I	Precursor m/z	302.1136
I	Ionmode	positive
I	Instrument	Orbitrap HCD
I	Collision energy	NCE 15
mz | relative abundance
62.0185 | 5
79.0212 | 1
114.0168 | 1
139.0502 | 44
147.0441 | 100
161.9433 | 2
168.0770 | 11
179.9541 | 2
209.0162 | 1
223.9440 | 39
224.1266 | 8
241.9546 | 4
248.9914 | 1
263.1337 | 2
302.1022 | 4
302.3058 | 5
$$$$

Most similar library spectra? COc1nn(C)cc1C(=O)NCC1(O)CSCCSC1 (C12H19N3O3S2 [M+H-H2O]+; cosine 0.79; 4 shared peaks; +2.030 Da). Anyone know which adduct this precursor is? [M+H]+. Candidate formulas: C15H15N3O4 (+0.2 ppm), C11H19F3NO3P (+2.9 ppm), C10H18F3N3O2S (-2.9 ppm), C12H16FN3O5 (-3.6 ppm), C16H16FN3S (+4.7 ppm); 18 CHNOPSFCl formulas within 5 ppm. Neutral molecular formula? C15H15N3O4. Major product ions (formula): 168.0770 C7H10N3O2+; 147.0441 C9H7O2+; 139.0502 C6H7N2O2+.
